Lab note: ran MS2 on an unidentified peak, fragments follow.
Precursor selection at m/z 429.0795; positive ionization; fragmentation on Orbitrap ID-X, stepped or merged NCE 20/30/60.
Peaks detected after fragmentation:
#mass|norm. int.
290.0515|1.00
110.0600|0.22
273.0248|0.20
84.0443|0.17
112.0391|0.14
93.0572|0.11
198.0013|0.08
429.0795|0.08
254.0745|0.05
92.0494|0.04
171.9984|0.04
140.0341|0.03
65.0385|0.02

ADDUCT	[M+H]+
NEUTRAL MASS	428.0710
PRECURSOR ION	C20H18ClN4O3S+
FRAGMENTS	290.0515 C14H13ClN3S+; 273.0248 C14H10ClN2S+; 254.0745 C14H12N3S+; 112.0391 C5H6NO2+; 93.0572 C6H7N+; 92.0494 C6H6N+; 84.0443 C4H6NO+
FORMULA	C20H17ClN4O3S
RDBE	14
GROUPS	amide, imide, benzene ring, pyridine, thiazole, aryl chloride
SMILES	Cc1c(Cl)ccc2sc(N(Cc3ccccn3)C(=O)CN3C(=O)CCC3=O)nc12
